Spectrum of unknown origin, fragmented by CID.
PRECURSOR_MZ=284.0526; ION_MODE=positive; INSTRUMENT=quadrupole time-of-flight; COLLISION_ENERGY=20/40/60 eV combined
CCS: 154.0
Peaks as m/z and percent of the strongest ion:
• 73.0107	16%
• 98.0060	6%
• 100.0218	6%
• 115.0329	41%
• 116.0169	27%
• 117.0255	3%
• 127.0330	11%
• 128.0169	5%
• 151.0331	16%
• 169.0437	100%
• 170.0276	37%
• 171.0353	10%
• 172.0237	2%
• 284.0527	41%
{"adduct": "[M+H]+", "formula": "C11H13N3O2S2", "smiles": "Cc1csc(=O)n1CCc1nc(C2CSC2)no1", "name": "4-methyl-3-{2-[3-(thietan-3-yl)-1,2,4-oxadiazol-5-yl]ethyl}-2,3-dihydro-1,3-thiazol-2-one"}
